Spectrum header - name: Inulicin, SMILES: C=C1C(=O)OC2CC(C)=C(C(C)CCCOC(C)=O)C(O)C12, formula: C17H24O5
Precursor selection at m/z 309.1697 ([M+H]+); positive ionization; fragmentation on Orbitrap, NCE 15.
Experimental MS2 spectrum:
69.0698:2 129.0701:2 131.0858:3 143.0858:14 147.0807:5 157.1014:5 163.0757:2 175.0758:19 185.1328:100 189.0914:9 195.1172:11 203.1073:5 203.1434:15 213.1280:15 231.1385:17 245.1541:13 249.1491:5 291.1597:9 309.1703:3
